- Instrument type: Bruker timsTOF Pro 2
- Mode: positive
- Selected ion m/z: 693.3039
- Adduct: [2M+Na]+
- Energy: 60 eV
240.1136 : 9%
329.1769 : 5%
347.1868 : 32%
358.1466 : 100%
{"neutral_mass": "335.1569", "formula": "C13H20F3N5O2", "rdbe": "5"}
